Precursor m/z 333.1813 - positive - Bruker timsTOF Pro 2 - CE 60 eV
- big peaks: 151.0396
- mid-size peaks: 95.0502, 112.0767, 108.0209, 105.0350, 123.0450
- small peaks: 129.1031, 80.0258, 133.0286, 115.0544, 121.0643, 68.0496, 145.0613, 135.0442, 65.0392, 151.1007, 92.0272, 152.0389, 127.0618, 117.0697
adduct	[M+H]+
formula	C18H24N2O4
fragments	151.0396 C8H7O3+; 123.0450 C7H7O2+; 112.0767 C6H10NO+; 105.0350 C7H5O+; 95.0502 C6H7O+
diagnostic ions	105.0350 = benzoyl
rdbe	8
smiles	COc1ccc(C(=O)N2CCC(CC(N)=O)C2)c(OCC2CC2)c1
